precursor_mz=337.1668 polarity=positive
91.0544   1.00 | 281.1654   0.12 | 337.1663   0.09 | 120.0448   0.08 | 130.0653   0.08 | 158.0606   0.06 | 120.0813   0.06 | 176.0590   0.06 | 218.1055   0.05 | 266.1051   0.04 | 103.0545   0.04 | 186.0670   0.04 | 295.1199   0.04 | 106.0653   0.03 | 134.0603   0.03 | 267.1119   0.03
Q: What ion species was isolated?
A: [M+H]+
Q: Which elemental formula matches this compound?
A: C19H20N4O2
Q: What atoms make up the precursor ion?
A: C19H21N4O2+
Q: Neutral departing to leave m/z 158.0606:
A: C9H13N3O
Q: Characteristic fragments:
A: 91.0544 = benzyl/tropylium
Q: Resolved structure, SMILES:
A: CCCOc1ccccc1NC(=O)c1cn(Cc2ccccc2)nn1
Q: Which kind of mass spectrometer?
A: Bruker timsTOF Pro 2
Q: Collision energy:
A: stepped 20/40/60 eV
Q: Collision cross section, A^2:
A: 183.7
